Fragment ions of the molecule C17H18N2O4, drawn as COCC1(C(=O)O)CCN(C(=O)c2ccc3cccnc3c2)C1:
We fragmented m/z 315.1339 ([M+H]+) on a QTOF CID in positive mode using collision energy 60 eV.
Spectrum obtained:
239.1179:2% = C15H15N2O+,
185.0718:7% = C11H9N2O+,
158.0605:9% = C10H8NO+,
156.0447:16% = C10H6NO+,
130.0652:34% = C9H8N+,
129.0577:63% = C9H7N+,
128.0500:100% = C9H6N+,
103.0544:3%,
101.0387:13%,
77.0386:6% = C6H5+
CCS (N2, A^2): 175.6
